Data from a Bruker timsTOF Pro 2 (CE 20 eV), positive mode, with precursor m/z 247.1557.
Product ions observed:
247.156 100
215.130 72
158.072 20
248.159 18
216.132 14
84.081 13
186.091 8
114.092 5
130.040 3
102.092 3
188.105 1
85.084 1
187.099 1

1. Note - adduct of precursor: [M+H]+
2. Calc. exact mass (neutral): 246.1481
3. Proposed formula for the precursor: C13H19N4O+
4. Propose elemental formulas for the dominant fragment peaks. 215.130 C12H15N4+, 158.072 C9H8N3+, 130.040 C7H4N3+, 114.092 C6H12NO+, 84.081 C5H10N+
5. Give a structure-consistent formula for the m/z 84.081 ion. C5H10N+
6. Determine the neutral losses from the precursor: CH4O (methanol) to 215.130
7. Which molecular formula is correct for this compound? C13H18N4O
8. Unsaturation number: 7
9. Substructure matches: methoxy; tertiary amine; aniline nitrogen; nitrile; pyridine; piperazine
10. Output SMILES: COCCN1CCN(c2ccc(C#N)nc2)CC1
11. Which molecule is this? 5-[4-(2-methoxyethyl)piperazin-1-yl]pyridine-2-carbonitrile
